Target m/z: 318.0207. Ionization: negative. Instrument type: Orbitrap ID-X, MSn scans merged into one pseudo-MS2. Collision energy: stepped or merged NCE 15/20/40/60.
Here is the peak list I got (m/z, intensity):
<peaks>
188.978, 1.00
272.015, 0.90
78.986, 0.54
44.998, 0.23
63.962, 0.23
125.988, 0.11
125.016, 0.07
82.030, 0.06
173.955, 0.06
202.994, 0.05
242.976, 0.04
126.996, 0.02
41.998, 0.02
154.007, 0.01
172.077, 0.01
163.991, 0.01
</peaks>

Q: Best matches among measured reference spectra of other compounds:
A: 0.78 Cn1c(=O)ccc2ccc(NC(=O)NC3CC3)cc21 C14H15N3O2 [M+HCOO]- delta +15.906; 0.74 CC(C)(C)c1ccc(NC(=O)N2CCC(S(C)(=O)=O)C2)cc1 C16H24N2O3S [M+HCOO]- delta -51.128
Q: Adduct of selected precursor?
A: [M+HCOO]-
Q: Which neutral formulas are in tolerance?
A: C10H12NO4PS (+0.1 ppm), C11H12ClNO3S (-0.5 ppm), C7H2F3N7O2 (+1.1 ppm), C11H10Cl2FN3 (-4.0 ppm), C7H10F2NO6P (+4.1 ppm); 22 CHNOPSFCl formulas within 5 ppm
Q: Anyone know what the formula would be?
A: C11H12ClNO3S
Q: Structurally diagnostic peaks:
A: 41.998 = cyanate
Q: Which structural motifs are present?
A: amide, sulfone, benzene ring, aryl chloride
Q: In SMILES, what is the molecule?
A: CS(=O)(=O)c1cc(C(=O)NC2CC2)ccc1Cl
